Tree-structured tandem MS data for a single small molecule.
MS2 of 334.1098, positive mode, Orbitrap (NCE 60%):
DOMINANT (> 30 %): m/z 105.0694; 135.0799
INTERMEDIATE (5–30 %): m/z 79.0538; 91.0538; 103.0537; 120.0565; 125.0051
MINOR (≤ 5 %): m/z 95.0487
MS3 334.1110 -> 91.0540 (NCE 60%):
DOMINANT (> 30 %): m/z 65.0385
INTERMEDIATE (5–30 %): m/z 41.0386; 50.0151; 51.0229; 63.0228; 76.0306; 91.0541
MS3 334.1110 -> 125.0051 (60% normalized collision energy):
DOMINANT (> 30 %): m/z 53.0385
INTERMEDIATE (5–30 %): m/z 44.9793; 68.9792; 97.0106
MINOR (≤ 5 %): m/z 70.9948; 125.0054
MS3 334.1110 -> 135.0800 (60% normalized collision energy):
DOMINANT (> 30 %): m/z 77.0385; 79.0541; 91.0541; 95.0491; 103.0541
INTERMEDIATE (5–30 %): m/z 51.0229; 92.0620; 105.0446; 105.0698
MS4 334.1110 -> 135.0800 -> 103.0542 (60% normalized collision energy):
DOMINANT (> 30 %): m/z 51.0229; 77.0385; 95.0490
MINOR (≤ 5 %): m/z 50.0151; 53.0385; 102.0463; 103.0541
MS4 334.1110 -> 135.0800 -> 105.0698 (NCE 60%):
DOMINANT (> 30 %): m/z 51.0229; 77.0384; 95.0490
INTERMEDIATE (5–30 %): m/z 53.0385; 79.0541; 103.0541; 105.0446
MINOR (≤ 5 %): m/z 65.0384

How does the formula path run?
C17H20NO4S+ -(C10H13NO4S)-> C7H7+
C17H20NO4S+ -(C11H15NO3)-> C6H5OS+
C17H20NO4S+ -(C8H9NO3S)-> C9H11O+ -(CH4O)-> C8H7+
C17H20NO4S+ -(C8H9NO3S)-> C9H11O+ -(CH2O)-> C8H9+
1. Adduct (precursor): [M+H]+
2. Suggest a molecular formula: C17H19NO4S
3. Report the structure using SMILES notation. O=C(OCC(=O)NC(C)c1ccc(OC)cc1)c1sccc1C
